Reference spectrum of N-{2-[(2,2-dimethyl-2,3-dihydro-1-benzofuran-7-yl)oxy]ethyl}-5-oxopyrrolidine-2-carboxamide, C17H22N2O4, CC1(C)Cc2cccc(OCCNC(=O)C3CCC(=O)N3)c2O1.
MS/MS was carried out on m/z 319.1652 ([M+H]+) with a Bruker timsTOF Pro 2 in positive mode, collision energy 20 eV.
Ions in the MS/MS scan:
major (>30%): 155.0819 | moderate (5-30%): 319.1666,208.1339,72.0447
CCS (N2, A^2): 171.1
